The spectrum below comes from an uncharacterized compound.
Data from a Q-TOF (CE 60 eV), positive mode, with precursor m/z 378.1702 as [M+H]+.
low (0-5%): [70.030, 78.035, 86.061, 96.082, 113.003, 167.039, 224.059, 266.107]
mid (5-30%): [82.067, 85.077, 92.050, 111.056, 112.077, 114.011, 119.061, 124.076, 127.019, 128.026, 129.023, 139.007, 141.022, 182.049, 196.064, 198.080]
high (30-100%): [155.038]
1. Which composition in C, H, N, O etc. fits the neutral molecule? C18H24ClN5O2
2. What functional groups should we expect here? amide; aniline nitrogen; pyridine; piperazine; aryl chloride
3. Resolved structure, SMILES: CCCc1noc(CCCC(=O)N2CCN(c3ccncc3Cl)CC2)n1
4. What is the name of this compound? 1-[4-(3-chloropyridin-4-yl)piperazin-1-yl]-4-(3-propyl-1,2,4-oxadiazol-5-yl)butan-1-one
